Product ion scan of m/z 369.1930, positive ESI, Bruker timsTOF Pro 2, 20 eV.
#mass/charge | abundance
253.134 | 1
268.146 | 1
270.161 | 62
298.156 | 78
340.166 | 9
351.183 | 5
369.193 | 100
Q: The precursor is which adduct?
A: [M+H]+
Q: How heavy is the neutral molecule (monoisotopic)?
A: 368.1848
Q: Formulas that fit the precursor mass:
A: C19H32Cl2F2 (+2.2 ppm), C20H24N4O3 (+2.4 ppm), C13H21FN10O2 (+6.6 ppm), C17H28N4O3S (-6.8 ppm); 58 CHNOPSFCl formulas within 10 ppm
Q: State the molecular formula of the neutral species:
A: C20H24N4O3
Q: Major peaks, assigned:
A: 351.183 C20H23N4O2+; 340.166 C19H22N3O3+; 298.156 C17H20N3O2+; 270.161 C16H20N3O+
Q: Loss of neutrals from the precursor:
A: H2O (water) to 351.183
Q: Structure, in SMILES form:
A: c1(C2CCN(C(=O)C3(O)CNC3)CC2)nccc(-c2ccccc2OC)n1
